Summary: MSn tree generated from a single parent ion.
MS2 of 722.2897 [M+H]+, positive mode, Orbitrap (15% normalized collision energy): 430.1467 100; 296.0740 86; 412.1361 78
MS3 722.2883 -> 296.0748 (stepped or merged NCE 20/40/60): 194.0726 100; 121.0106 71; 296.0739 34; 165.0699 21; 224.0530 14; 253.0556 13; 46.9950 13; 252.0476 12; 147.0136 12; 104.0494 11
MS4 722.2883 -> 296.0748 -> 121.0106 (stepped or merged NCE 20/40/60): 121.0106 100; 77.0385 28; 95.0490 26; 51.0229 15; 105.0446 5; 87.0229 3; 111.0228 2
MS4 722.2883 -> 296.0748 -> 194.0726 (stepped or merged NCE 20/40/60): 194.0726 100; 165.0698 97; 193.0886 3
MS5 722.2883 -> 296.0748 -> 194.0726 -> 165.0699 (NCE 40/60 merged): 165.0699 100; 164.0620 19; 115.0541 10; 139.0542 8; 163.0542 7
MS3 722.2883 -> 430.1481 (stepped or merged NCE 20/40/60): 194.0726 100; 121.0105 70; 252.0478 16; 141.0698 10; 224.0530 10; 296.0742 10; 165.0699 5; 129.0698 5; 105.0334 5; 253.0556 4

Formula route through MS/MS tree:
C41H44N3O7S+ -(C24H30N2O5)-> C17H14NO2S+ -(C3H4NOS)-> C14H10O+ -(CHO)-> C13H9+
C41H44N3O7S+ -(C15H20N2O4)-> C26H24NO3S+
1. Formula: C41H43N3O7S
2. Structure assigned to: Tubacin
3. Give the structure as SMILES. O=C(CCCCCCC(=O)Nc1ccc(C2OC(CSc3nc(-c4ccccc4)c(-c4ccccc4)o3)CC(c3ccc(CO)cc3)O2)cc1)NO
